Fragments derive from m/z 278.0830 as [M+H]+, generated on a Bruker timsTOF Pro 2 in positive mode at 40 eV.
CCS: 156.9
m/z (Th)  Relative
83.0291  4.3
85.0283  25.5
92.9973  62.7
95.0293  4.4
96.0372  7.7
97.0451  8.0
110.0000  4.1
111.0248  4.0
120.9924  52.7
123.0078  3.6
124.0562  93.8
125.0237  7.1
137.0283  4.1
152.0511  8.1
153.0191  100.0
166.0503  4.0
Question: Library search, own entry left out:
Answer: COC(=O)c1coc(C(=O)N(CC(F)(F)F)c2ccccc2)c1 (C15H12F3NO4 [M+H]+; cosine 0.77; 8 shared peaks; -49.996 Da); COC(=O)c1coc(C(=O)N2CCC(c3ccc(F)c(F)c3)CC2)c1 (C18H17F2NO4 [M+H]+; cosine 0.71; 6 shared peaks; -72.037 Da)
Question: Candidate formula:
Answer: C14H12FNO4
Question: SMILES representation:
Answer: COC(=O)c1coc(C(=O)N(C)c2ccc(F)cc2)c1
